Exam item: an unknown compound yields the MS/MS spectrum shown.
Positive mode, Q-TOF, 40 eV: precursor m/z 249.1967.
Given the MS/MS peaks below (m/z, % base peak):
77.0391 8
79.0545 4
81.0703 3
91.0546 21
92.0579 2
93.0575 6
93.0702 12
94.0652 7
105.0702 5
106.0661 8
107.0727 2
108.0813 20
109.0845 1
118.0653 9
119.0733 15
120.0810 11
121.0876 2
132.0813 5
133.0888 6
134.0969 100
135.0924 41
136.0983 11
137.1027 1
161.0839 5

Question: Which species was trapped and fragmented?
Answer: [M+H]+
Question: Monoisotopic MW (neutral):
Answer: 248.1889
Question: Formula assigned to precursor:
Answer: C15H25N2O+
Question: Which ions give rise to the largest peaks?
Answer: 135.0924 C8H11N2+, 134.0969 C9H12N+, 120.0810 C8H10N+, 119.0733 C8H9N+, 118.0653 C8H8N+, 108.0813 C7H10N+, 93.0702 C7H9+, 91.0546 C7H7+
Question: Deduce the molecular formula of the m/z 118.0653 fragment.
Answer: C8H8N+
Question: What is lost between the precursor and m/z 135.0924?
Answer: C7H14O
Question: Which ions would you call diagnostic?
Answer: 91.0546 = benzyl/tropylium, 77.0391 = phenyl
Question: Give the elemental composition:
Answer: C15H24N2O
Question: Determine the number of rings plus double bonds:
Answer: 5
Question: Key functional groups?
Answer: amide; aniline nitrogen; benzene ring
Question: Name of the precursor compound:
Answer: N-{[3-(dimethylamino)phenyl]methyl}-4-methylpentanamide
Question: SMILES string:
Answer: CC(C)CCC(=O)NCc1cccc(N(C)C)c1
